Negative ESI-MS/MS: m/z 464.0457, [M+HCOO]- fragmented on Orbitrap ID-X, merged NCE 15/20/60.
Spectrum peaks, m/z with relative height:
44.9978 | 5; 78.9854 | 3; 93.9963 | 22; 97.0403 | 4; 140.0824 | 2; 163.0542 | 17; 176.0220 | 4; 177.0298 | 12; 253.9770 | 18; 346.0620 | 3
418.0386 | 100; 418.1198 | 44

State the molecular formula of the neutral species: C16H19Cl2N3O4S. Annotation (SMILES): CS(=O)(=O)N1CCN(C(=O)CNC(=O)C=Cc2ccc(Cl)c(Cl)c2)CC1.
